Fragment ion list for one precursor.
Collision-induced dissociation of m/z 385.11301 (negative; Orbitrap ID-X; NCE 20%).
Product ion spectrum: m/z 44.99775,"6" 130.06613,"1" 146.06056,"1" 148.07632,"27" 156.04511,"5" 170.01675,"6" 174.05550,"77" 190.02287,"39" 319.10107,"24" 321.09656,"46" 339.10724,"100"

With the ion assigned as [M+HCOO]-, the free molecule has mass 385.11301 - 44.9982 = 340.1148.
Of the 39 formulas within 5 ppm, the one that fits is C15H15F3N4O2 (+0.3 ppm, RDBE 9).
Fragment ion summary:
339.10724 C15H14F3N4O2-, loss of formic acid from the adduct (CH2O2)
321.09656 C15H12F3N4O-, loss of CH4O3
190.02287 C6H3F3N3O-, loss of C10H13NO3
174.05550 C10H8NO2-, loss of C6H8F3N3O2
148.07632 C9H10NO-, loss of C7H6F3N3O3
Give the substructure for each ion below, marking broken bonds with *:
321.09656 *C1Cc2ccccc2C1NC(=O)Nc1cnn(CC(F)(F)F)c1
190.02287 *C(=O)Nc1cnn(CC(F)(F)F)c1
174.05550 *C(=O)NC1c2ccccc2CC1O
148.07632 *NC1c2ccccc2CC1O
Everything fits O=C(Nc1cnn(CC(F)(F)F)c1)NC1c2ccccc2CC1O, a C15H15F3N4O2 molecule.
